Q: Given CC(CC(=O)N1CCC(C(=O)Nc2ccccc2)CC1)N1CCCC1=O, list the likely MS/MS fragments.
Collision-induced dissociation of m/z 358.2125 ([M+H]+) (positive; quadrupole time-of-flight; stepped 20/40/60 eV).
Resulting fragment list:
112.077 100
154.087 99
358.214 16
86.061 5
84.082 4
